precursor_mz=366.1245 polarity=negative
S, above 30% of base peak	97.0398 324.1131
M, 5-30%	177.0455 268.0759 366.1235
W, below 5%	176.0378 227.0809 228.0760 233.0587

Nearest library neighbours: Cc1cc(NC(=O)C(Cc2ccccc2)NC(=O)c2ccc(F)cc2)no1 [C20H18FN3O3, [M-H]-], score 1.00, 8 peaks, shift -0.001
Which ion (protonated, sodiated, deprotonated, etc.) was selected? [M-H]-
Molecule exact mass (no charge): 367.1332
Molecular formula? C20H18FN3O3
Calculated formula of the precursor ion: C20H17FN3O3-
Q: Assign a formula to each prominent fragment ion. 324.1131 C18H15FN3O2-; 97.0398 C4H5N2O-
Annotated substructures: amide, benzene ring, aryl fluoride
Putative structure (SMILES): Cc1cc(NC(=O)C(Cc2ccccc2)NC(=O)c2cccc(F)c2)no1
Instrument: Orbitrap ID-X
Collision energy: 15% (normalized)
